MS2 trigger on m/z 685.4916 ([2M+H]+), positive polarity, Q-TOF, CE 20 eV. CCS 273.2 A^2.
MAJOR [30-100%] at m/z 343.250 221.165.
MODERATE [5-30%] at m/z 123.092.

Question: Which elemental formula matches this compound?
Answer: C20H30N4O
Question: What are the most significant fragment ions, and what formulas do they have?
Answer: 343.250 C20H31N4O+, 221.165 C13H21N2O+, 123.092 C7H11N2+
Question: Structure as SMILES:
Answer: c1(NC(C)C(C)C)cccc(C(=O)NC(C)(C)c2cnn(C)c2)c1C
Question: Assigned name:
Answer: 2-methyl-N-[2-(1-methyl-1H-pyrazol-4-yl)propan-2-yl]-3-[(3-methylbutan-2-yl)amino]benzamide
